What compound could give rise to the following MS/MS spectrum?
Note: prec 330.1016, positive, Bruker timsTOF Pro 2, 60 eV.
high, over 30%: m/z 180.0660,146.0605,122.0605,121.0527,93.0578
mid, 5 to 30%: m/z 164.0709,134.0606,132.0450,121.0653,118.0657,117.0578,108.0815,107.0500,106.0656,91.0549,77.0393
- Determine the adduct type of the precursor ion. [M+H]+
- Predicted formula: C14H19NO6S
- What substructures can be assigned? carboxylic acid; amide; benzene ring
- Give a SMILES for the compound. Cc1cc(OCC(=O)O)ccc1NC(=O)CS(=O)(=O)C(C)C
